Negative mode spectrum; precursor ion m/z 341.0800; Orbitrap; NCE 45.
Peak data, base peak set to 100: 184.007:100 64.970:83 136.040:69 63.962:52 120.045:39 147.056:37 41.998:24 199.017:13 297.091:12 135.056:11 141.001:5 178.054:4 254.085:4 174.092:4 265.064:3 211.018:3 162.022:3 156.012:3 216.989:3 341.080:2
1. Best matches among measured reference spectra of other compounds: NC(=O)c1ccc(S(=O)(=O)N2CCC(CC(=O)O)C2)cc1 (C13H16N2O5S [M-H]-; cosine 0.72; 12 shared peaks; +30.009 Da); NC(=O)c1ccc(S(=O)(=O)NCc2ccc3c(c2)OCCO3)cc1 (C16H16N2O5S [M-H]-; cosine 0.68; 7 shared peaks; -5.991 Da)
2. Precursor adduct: [M-H]-
3. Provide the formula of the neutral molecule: C14H18N2O6S
4. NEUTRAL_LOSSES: CO2 (carbon dioxide) to 297.091
5. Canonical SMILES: COC1(C(=O)O)CCN(S(=O)(=O)c2ccc(C(N)=O)cc2)CC1
